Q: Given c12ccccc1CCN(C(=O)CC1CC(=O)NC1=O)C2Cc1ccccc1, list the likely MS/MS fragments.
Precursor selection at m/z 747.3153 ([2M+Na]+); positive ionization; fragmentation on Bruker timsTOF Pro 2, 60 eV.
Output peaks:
- small: 140.0361 [C6H6NO3+] 199.0867 [C12H11N2O+]
- medium: 224.1461 207.1158 [C16H15+]
- large: 385.1528 [C22H22N2NaO3+]
